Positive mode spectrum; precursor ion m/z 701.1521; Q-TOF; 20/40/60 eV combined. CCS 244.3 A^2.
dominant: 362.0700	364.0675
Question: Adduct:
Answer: [2M+Na]+
Question: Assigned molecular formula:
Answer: C15H18ClN3O2S
Question: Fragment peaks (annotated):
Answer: 362.0700 C15H18ClN3NaO2S+
